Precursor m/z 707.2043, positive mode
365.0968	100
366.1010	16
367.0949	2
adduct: [2M+Na]+
neutral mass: 342.1072
formula: C15H22N2O3S2
instrument: Bruker timsTOF Pro 2
collision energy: 40 eV
ccs: 261.7
